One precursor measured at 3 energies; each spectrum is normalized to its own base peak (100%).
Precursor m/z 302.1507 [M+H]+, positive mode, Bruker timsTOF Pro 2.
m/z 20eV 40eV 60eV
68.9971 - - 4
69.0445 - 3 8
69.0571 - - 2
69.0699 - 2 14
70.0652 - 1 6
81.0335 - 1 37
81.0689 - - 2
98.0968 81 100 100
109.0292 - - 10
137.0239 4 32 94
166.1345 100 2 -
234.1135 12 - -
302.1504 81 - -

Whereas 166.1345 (C9H16N3+) is the most intense fragment under gentle conditions, 98.0968 (C6H12N+) prevails under harsh ones.
FRAGMENTS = 234.1135 C13H16NO3+; 166.1345 C9H16N3+; 137.0239 C7H5O3+; 98.0968 C6H12N+; 81.0335 C5H5O+; 69.0699 C5H9+
FORMULA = C16H19N3O3
SMILES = CC1CCN(C(=O)c2ccc(O)cc2O)CC1n1ccnc1
